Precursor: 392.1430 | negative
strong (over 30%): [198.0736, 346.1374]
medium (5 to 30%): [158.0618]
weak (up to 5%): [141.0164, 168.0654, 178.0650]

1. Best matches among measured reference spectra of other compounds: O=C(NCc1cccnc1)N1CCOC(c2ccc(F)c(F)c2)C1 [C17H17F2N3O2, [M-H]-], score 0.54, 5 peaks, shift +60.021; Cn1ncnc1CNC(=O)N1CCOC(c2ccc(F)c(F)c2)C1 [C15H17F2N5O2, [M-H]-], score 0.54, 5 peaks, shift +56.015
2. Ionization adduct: [M+HCOO]-
3. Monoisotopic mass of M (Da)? 347.1445
4. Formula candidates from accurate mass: C18H19F2N3O2 (+0.8 ppm), C8H17F4N9O2 (+1.9 ppm), C24H17N3 (+7.3 ppm), C16H18F5N3 (+7.8 ppm); 61 CHNOPSFCl formulas within 10 ppm
5. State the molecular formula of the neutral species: C18H19F2N3O2
6. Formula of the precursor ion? C19H20F2N3O4-
7. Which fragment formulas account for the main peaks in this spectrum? 346.1374 C18H18F2N3O2-, 198.0736 C10H10F2NO-
8. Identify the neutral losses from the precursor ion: CH2O2 (formic acid from the adduct) to 346.1374
9. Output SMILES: CC(NC(=O)N1CCOC(c2ccc(F)c(F)c2)C1)c1cccnc1
10. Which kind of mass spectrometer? Bruker timsTOF Pro 2
11. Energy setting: 20 eV
12. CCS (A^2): 190.4
